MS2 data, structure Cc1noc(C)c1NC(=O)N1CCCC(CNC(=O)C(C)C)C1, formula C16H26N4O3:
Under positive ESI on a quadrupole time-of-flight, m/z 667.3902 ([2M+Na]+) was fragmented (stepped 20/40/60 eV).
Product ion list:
strong, > 30 %: 345.1904
medium, 5–30 %: 276.1683, 304.1635
weak, ≤ 5 %: 277.1530, 205.1320, 207.1468
